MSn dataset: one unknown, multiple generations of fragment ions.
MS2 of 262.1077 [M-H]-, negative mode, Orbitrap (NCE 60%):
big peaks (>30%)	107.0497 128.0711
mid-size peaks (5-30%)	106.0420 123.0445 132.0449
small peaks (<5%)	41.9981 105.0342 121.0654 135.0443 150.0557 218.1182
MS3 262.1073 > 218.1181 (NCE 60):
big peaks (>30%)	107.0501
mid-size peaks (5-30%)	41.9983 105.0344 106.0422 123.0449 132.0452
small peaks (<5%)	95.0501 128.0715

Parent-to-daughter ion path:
C14H16NO4- -(CO2)-> C13H16NO2-
1. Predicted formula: C14H17NO4
2. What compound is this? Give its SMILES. Cc1ccc(O)c(C(=O)N2CCC(C(=O)O)CC2)c1
